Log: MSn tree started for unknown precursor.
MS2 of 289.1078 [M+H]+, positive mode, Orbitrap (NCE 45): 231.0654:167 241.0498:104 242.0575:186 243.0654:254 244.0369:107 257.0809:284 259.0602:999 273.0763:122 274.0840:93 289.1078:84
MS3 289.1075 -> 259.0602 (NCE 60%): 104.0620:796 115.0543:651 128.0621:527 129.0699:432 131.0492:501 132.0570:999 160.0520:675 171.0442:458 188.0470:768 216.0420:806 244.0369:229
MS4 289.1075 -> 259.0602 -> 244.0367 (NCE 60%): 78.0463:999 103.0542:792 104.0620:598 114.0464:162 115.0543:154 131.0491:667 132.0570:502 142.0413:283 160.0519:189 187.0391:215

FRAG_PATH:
C16H17O5+ -(C2H6)-> C14H11O5+ -(CH3)-> C13H8O5+
Question: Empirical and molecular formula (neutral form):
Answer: C16H16O5
Question: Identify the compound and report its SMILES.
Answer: COc1c2c(c(OC)c3oc(=O)ccc13)OC(C)(C)C=C2
Question: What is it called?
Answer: Racemosin
